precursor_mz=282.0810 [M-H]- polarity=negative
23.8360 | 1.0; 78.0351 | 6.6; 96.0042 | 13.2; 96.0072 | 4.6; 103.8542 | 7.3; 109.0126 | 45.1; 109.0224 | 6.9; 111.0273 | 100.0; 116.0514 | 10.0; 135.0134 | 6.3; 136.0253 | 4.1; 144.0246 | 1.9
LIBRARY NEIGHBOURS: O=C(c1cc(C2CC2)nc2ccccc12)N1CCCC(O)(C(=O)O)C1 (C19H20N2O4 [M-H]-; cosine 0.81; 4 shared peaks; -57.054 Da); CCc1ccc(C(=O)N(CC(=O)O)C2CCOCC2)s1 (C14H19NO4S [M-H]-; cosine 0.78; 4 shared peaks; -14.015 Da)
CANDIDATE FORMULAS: C13H17NO4S (+1.6 ppm), C10H18FNO5S (-2.5 ppm), C6H12ClF2N9 (+3.7 ppm), C14H18FNS2 (+6.4 ppm), C17H9N5 (+8.8 ppm); 26 CHNOPSFCl formulas within 10 ppm
FORMULA: C13H17NO4S
PRECURSOR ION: C13H16NO4S-
FRAGMENTS: 136.0253 C7H6NS-, 109.0126 C6H5S-, 96.0042 C5H4S-, 78.0351 C5H4N-
GROUPS: carboxylic acid; amide; morpholine; thiophene
SMILES: Cc1cc(C(=O)N2CCOCC2CC(=O)O)c(C)s1
NAME: 2-[4-(2,5-dimethylthiophene-3-carbonyl)morpholin-3-yl]acetic acid
INSTRUMENT: Bruker timsTOF Pro 2
COLLISION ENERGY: 60 eV
CCS: 166.8
